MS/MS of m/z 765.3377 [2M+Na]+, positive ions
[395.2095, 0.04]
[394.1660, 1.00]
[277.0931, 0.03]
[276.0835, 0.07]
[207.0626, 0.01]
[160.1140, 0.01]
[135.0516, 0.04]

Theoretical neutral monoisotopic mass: 371.1746
Chemical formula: C22H21N5O
Predicted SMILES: N#Cc1cnn(-c2ccccc2)c1NC(=O)CN1CCC1Cc1ccccc1
Compound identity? 2-(2-benzylazetidin-1-yl)-N-(4-cyano-1-phenyl-1H-pyrazol-5-yl)acetamide
Instrument: Bruker timsTOF Pro 2
Energy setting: 60 eV
CCS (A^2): 279.5
